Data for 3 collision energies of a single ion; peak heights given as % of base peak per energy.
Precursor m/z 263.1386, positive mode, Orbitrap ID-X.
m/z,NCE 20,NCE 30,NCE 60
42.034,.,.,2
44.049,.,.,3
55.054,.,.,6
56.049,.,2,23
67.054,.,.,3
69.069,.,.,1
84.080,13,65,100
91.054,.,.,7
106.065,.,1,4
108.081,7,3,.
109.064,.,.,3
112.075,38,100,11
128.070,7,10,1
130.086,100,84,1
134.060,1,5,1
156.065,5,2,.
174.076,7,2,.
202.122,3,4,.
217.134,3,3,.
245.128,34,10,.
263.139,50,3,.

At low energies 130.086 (C6H12NO2+) dominates the spectrum; 84.080 (C5H10N+) does so at high energies.
Q: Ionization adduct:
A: [M+H]+
Q: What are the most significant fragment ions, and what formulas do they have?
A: 245.128 C14H17N2O2+; 130.086 C6H12NO2+; 112.075 C6H10NO+; 84.080 C5H10N+; 56.049 C3H6N+
Q: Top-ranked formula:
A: C14H18N2O3
Q: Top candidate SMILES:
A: Cc1cccc(NC(=O)N2CCCC(C(=O)O)C2)c1
Q: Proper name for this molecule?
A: 1-[(3-methylphenyl)carbamoyl]piperidine-3-carboxylic acid
